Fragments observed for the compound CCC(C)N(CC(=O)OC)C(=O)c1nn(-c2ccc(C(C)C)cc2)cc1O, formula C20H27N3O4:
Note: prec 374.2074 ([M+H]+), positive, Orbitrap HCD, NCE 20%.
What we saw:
over 30% | 146.117 [C7H16NO2+], 229.097 [C13H13N2O2+], 247.108, 318.145 [C16H20N3O4+]
5 to 30% | 258.124 [C14H16N3O2+], 286.119 [C15H16N3O3+], 374.207 [C20H28N3O4+]
up to 5% | 300.134 [C16H18N3O3+], 314.186 [C18H24N3O2+], 342.181 [C19H24N3O3+]
